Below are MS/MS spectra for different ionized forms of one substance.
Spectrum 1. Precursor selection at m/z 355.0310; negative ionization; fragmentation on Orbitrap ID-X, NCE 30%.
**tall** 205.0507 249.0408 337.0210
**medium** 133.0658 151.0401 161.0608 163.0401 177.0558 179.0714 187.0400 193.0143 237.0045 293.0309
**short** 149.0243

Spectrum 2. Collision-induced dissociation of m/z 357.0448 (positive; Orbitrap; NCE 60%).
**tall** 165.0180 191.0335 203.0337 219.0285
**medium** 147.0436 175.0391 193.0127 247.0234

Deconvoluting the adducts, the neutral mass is 356.0383 from 355.0310 as [M-H]-; 356.0375 from 357.0448 as [M+H]+.
Formula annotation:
C14H12O11
Major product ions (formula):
from the [M-H]- precursor, 337.0210 C14H9O10-; 293.0309 C13H9O8-; 249.0408 C12H9O6-; 193.0143 C9H5O5-; 163.0401 C9H7O3-
Name:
(2R)-2-[(3S)-3-carboxy-5,6,7-trihydroxy-1-oxo-3,4-dihydro-1H-2-benzopyran-4-yl]butanedioic acid
SMILES:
O=C(O)C1OC(=O)c2cc(O)c(O)c(O)c2C1C(CC(=O)O)C(=O)O
